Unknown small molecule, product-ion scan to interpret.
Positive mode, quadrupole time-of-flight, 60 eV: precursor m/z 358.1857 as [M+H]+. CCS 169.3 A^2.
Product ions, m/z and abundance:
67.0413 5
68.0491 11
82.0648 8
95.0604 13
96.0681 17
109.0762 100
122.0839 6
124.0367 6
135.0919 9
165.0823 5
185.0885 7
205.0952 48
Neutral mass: 357.1776. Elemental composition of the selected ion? C16H23F3N5O+. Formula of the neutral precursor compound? C16H22F3N5O. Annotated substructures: amide, imidazole, pyrazole, trifluoromethyl. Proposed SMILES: Cc1nn(CC(F)(F)F)c(C)c1C(C)C(=O)NCCc1cncn1C.
